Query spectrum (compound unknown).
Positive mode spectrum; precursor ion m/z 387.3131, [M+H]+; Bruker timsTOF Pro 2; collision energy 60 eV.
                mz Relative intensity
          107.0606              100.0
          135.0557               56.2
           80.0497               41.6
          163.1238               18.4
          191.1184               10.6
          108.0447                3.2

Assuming [M+H]+, subtracting the adduct gives 387.3131 - 1.0073 = 386.3058 Da for the neutral.
11 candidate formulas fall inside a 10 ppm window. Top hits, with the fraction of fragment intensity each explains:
C20H39FN4O2 +0.3 ppm, 18%
C21H43N2O2P -1.0 ppm, 18%
C23H38N4O +3.3 ppm, 100%
C20H42N4OS -5.5 ppm, 18%
C16H35FN10 +7.3 ppm, 70%
C23H38N4O explains the most fragment signal, so it is taken as the formula (+3.3 ppm, 7 rings plus double bonds).
Top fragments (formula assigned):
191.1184 C11H15N2O+, loss of C12H24N2
163.1238 C10H15N2+, loss of C13H24N2O
135.0557 C7H7N2O+, loss of C16H32N2
108.0447 C6H6NO+, loss of C17H33N3
107.0606 C6H7N2+, loss of C17H32N2O
80.0497 C5H6N+, loss of C18H33N3O
Interpreted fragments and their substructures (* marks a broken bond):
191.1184 *C(=O)c1cnn(CC(C)C)c1C1CC1
163.1238 *c1cnn(CC(C)C)c1C1CC1
135.0557 *C(=O)c1cnn(*)c1C1CC1
108.0447 *C(=O)N1CCC(*)CC1
So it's C1CC1c1c(C(=O)N2CCC(CCCN3CCCC3)CC2)cnn1CC(C)C, which fits C23H38N4O.
